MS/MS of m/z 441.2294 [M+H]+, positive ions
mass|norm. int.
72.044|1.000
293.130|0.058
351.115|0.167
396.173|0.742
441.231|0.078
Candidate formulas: C27H28N4O2 (+2.0 ppm), C20H38Cl2N2O4 (+2.9 ppm), C22H29ClN8 (+4.0 ppm), C22H28F4N4O (+5.0 ppm); 58 CHNOPSFCl formulas within 5 ppm. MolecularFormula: C27H28N4O2. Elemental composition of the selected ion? C27H29N4O2+. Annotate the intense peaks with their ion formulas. 396.173 C25H22N3O2+; 351.115 C23H15N2O2+; 72.044 C3H6NO+. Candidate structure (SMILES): CN(C)Cc1cccc(N=C(c2ccccc2)c2c(O)[nH]c3cc(C(=O)N(C)C)ccc23)c1. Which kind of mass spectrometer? Orbitrap ID-X. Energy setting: 30% (normalized).
